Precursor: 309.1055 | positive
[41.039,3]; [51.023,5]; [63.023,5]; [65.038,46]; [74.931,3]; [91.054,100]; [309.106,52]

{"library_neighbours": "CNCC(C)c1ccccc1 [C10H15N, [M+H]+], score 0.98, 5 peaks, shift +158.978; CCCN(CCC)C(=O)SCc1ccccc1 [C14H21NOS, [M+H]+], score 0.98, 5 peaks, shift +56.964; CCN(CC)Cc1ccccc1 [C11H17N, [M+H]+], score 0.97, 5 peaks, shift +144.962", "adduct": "[M+H]+", "neutral_mass": "308.0983", "formula": "C18H16N2OS", "fragments": "91.054 C7H7+", "diagnostic_ions": "91.054 = benzyl/tropylium", "smiles": "N1(Cc2ccccc2)C(=O)CC2Sc3ccc(C)cc3N=C21", "instrument": "Orbitrap ID-X, MSn scans merged into one pseudo-MS2", "collision_energy": "stepped or merged NCE 20/30/40/60"}
